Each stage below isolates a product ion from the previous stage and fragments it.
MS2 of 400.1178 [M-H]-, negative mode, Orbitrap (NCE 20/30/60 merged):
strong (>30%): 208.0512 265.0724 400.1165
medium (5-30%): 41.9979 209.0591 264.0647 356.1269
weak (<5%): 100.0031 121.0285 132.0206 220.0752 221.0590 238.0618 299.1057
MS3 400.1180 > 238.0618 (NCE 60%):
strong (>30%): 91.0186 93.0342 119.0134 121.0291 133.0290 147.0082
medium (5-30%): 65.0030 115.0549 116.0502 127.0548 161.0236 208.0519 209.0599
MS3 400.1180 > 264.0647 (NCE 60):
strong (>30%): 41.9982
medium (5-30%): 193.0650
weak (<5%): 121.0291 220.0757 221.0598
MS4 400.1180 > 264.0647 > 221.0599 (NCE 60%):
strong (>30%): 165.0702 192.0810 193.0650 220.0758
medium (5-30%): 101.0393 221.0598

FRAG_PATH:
C24H18NO5- -(C9H8NO2)-> C15H10O3-
C24H18NO5- -(C8H8O2)-> C16H10NO3- -(CHNO)-> C15H9O2-
- What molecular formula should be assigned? C24H19NO5
- 2D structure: O=C(O)CNC(=O)c1c(-c2ccccc2)oc2ccc(OCc3ccccc3)cc12
